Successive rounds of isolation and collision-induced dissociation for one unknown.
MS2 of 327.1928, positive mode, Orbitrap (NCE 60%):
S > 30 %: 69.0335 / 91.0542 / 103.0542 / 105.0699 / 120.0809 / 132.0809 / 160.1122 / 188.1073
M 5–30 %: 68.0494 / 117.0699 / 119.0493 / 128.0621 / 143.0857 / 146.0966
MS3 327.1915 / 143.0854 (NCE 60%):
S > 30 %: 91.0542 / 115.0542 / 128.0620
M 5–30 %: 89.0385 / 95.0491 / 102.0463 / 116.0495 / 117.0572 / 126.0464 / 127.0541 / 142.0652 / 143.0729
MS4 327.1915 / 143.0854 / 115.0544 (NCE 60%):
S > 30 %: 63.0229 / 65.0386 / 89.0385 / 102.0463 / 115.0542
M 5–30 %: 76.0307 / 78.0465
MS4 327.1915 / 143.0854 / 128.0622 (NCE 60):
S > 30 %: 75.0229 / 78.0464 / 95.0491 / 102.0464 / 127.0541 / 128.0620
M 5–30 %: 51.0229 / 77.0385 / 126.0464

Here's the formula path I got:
C17H23N6O+, minus C6H12N6O gives C11H11+, minus C2H4 gives C9H7+
C17H23N6O+, minus C6H12N6O gives C11H11+, minus CH3 gives C10H8+
Adduct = [M+H]+
Formula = C17H22N6O
Smiles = CN(c1nnnn1Cc1ccc(CN2CCCC2=O)cc1)C1CC1
